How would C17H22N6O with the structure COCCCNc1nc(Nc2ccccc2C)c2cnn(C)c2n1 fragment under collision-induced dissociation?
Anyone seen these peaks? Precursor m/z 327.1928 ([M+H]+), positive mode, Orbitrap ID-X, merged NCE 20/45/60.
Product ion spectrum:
STRONG [above 30% of base peak]: 267.1354 / 327.1923
MEDIUM [5-30%]: 212.1056 / 238.1087 / 254.1276 / 295.1668
WEAK [below 5%]: 45.0334 / 211.0978 / 239.1041 / 255.1353
